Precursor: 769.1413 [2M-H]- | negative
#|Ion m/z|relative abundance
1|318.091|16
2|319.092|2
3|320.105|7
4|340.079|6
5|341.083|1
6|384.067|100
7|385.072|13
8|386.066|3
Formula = C17H20ClNO5S
Groups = carboxylic acid; amide; sulfone; benzene ring; aryl chloride
Smiles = CC(C)(C(=O)N1CC2(C1)C(C(=O)O)CCS2(=O)=O)c1ccccc1Cl
Instrument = Bruker timsTOF Pro 2
Collision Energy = 40 eV
Ccs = 254.1
